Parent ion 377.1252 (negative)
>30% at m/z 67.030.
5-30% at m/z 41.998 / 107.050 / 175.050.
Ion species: [M-H]-
What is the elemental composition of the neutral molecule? C20H18N4O4
Diagnostic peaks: 41.998 = cyanate
What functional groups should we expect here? carbamate; benzene ring; pyrazole
Molecular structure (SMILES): O=C(N=C(NC(=O)OCc1ccccc1)n1cccn1)OCc1ccccc1
Instrument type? Orbitrap ID-X
Energy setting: NCE 60
